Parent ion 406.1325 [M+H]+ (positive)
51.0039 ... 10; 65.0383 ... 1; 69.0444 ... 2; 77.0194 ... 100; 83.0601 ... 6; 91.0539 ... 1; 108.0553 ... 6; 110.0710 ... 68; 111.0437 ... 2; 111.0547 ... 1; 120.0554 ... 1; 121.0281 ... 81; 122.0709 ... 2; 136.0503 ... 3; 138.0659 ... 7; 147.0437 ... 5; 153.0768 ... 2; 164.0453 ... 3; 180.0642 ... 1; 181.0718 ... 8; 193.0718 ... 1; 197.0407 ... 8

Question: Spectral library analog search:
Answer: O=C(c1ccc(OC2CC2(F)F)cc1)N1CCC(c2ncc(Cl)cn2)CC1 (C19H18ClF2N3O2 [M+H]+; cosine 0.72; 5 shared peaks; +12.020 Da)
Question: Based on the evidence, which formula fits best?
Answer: C18H17F2N5O4
Question: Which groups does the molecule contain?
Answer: amide; imide; urea; benzene ring; imidazole
Question: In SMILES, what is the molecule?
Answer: Cn1ccnc1C1(CNC(=O)c2ccc(OC3CC3(F)F)cc2)NC(=O)NC1=O
Question: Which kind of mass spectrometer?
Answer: Orbitrap ID-X
Question: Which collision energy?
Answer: NCE 60%
